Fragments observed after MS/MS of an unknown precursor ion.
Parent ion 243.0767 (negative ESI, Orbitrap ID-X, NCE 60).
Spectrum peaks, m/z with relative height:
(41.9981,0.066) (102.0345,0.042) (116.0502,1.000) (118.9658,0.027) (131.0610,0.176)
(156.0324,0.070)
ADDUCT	[M-H]-
NEUTRAL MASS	244.0848
FRAGMENTS	156.0324 C9H4N2O-; 131.0610 C8H7N2-; 116.0502 C8H6N-; 102.0345 C7H4N-; 41.9981 CNO-
DIAGNOSTIC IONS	41.9981 = cyanate
FORMULA	C13H12N2O3
RDBE	9
SMILES	C(c1cccc(C#N)c1)N1C(=O)CCC1C(=O)O
